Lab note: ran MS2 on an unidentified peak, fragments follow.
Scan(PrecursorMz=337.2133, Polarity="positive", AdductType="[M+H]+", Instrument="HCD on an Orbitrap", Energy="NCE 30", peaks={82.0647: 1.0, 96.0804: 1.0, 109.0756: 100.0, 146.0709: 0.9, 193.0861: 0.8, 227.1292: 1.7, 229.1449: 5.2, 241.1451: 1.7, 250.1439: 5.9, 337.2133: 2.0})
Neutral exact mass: 336.2062
Precursor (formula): C19H25N6+
The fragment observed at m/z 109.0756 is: C6H9N2+
Formula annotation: C19H24N6
Groups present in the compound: tertiary amine; benzene ring; piperidine; pyrazole
Write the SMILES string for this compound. Cc1c(CN2CCC(c3nncn3-c3ccccc3)CC2)cnn1C
